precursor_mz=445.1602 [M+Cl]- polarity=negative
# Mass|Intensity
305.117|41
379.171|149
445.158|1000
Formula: C22H28F2O5
Groups: ketone, alcohol, steroid-type tetracycle
Smiles: CC1CC2C3CC(F)C4=CC(=O)C=CC4(C)C3(F)C(O)CC2(C)C1(O)C(=O)CO
Instrument: Orbitrap ID-X, MSn scans merged into one pseudo-MS2
Collision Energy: NCE 20/30/40/60 merged
